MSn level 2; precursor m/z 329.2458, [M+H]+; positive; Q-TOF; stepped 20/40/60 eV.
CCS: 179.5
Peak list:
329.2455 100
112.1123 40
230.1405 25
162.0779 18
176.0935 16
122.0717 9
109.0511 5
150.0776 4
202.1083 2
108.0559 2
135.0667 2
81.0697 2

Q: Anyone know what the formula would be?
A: C18H28N6
Q: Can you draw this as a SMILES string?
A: Cc1cc(N2CCCC(CN3CCCCCC3)C2)n2ncnc2n1
